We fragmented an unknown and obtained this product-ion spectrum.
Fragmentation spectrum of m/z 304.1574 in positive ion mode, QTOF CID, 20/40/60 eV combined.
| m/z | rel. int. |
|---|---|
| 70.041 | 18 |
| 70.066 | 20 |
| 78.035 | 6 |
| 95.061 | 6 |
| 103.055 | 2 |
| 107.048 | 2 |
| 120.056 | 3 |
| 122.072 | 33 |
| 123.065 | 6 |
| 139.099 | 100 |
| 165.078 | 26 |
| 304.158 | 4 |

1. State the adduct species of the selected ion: [M+H]+
2. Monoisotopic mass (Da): 303.1495
3. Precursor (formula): C15H19FN5O+
4. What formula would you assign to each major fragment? 165.078 C7H9N4O+; 123.065 C5H7N4+; 120.056 C6H6N3+; 95.061 C5H7N2+; 70.066 C4H8N+; 70.041 C2H4N3+
5. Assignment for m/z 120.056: C6H6N3+
6. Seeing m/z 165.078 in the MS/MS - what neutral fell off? C8H10FN
7. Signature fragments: 70.066 = pyrrolinium (proline/pyrrolidine immonium)
8. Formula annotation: C15H18FN5O
9. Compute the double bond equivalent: 9
10. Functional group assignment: urea; benzene ring; pyrrolidine; aryl fluoride
11. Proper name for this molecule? (2R)-N-[2-(4-fluorophenyl)ethyl]-2-(1H-1,2,4-triazol-3-yl)pyrrolidine-1-carboxamide
12. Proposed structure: n1[nH]cnc1C1CCCN1C(=O)NCCc1ccc(F)cc1
